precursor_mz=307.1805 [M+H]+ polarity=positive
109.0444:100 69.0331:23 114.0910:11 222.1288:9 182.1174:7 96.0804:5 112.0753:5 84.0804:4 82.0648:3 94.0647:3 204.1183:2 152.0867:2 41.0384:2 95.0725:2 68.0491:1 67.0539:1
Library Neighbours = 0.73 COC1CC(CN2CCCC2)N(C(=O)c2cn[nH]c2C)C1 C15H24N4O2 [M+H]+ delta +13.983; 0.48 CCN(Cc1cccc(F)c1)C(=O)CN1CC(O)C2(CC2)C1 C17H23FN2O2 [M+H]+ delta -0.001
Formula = C17H23FN2O2
Smiles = O=C(NC1CN(Cc2cccc(F)c2)CCC1CO)C1CC1
Instrument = Orbitrap ID-X
Collision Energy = 60% (normalized)
